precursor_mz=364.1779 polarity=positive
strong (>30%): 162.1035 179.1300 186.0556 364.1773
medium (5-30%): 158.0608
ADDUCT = [M+H]+
CANDIDATE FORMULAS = C13H26F4N3O2P (+2.1 ppm), C20H21N5O2 (+3.0 ppm), C14H23F2N5O4 (-3.3 ppm), C18H31Cl2NO2 (-7.1 ppm), C15H29F4NS2 (+7.9 ppm); 54 CHNOPSFCl formulas within 10 ppm
FORMULA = C20H21N5O2
SMILES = C(=O)(Cc1cc2ccccc2[nH]c1=O)NC1CCCN(c2ncccn2)C1
INSTRUMENT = Bruker timsTOF Pro 2
COLLISION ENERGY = 20 eV
CCS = 181.1
